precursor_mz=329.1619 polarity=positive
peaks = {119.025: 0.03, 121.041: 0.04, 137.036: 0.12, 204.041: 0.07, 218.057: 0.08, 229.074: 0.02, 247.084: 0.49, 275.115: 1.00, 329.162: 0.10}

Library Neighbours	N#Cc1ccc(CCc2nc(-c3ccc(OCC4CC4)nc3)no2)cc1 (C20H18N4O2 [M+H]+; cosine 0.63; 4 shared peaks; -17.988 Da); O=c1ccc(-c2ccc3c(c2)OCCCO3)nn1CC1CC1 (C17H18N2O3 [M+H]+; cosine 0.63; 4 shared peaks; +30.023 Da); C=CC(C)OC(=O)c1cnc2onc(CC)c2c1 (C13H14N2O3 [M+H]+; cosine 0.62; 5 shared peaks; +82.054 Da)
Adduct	[M+H]+
Candidate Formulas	C17H20N4O3 (+3.3 ppm), C12H26FN2O5P (-5.2 ppm), C12H21ClN8O (+5.9 ppm); 43 CHNOPSFCl formulas within 10 ppm
Formula	C17H20N4O3
Precursor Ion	C17H21N4O3+
Smiles	CNC(=O)C1(c2nc(-c3ccc(OCC4CC4)nc3)no2)CCC1
Instrument	Bruker timsTOF Pro 2
Collision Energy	20/40/60 eV combined
